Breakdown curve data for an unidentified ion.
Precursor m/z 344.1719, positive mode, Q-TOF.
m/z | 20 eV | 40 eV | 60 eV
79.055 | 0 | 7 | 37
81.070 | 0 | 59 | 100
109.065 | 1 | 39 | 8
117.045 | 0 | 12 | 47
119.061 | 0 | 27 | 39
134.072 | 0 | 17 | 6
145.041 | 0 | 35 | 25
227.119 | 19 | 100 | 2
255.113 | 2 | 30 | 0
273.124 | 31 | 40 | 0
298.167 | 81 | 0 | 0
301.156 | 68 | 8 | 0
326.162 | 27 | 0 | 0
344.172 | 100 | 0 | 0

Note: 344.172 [C17H22N5O3+] is the top peak at low CE, replaced by 81.070 [C6H9+] once the energy is high.
Q: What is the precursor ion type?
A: [M+H]+
Q: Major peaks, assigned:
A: 326.162 C17H20N5O2+, 298.167 C16H20N5O+, 109.065 C7H9O+, 81.070 C6H9+, 79.055 C6H7+
Q: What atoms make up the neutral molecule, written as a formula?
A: C17H21N5O3
Q: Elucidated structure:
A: c1(-c2cccc(NC(=O)C3CCC(C(=O)O)CC3)c2)nnnn1CC
Q: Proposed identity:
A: (1r,4r)-4-{[3-(1-ethyl-1H-1,2,3,4-tetrazol-5-yl)phenyl]carbamoyl}cyclohexane-1-carboxylic acid
